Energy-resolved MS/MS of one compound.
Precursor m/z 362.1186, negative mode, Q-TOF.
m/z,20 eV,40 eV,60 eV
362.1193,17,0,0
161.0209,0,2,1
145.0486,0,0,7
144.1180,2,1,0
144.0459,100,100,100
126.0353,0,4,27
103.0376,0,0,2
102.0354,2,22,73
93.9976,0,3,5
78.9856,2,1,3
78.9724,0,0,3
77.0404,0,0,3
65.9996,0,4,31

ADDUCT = [M-H]-
FRAGMENTS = 144.0459 C9H6NO-; 126.0353 C9H4N-; 65.9996 C3NO-
FORMULA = C17H21N3O4S
SMILES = CS(=O)(=O)NCC1CCCCN1C(=O)c1cc(-c2ccccc2)on1
